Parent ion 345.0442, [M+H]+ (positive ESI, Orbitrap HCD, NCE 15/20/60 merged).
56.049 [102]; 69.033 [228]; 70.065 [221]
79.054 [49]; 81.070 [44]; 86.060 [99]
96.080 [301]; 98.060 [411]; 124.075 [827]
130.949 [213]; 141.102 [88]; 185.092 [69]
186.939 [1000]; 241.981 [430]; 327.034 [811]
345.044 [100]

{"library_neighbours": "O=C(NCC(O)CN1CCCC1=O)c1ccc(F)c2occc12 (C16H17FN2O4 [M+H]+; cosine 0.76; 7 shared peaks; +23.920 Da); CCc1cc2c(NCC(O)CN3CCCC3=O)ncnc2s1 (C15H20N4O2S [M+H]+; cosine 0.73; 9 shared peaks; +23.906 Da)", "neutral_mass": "344.0372", "formula": "C13H17BrN2O4", "fragments": "327.034 C13H16BrN2O3+, 241.981 C9H9BrNO2+, 186.939 C6H4BrO2+, 124.075 C7H10NO+, 98.060 C5H8NO+, 96.080 C6H10N+, 70.065 C4H8N+, 69.033 C4H5O+", "neutral_losses": "H2O (water) to 327.034", "diagnostic_ions": "70.065 = pyrrolinium (proline/pyrrolidine immonium)", "smiles": "Cc1cc(C(=O)NCC(O)CN2CCCC2=O)oc1Br"}
